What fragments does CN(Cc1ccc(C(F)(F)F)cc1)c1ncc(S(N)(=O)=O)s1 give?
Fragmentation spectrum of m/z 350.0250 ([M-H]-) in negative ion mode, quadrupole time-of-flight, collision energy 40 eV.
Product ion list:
Strong	77.9664, 78.9740, 111.9979, 134.9452, 190.9826
Medium	79.9405, 126.0132, 127.0212, 149.9558
Weak	112.9821, 118.9914
Ion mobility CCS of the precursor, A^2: 182.2
